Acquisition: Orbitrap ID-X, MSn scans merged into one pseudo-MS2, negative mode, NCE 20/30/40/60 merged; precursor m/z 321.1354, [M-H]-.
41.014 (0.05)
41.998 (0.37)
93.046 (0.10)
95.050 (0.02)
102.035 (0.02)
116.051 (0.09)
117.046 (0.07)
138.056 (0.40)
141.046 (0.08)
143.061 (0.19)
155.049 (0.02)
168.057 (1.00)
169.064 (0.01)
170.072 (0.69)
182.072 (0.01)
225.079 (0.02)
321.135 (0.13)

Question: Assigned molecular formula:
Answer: C18H18N4O2
Question: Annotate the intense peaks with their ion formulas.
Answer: 170.072 C10H8N3-, 168.057 C10H6N3-, 143.061 C9H7N2-, 141.046 C9H5N2-, 138.056 C7H8NO2-, 116.051 C8H6N-, 93.046 C5H5N2-, 41.998 CNO-
Question: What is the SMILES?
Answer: Cc1cc(C(=O)N2CCc3[nH]cnc3C2c2cccnc2)oc1C
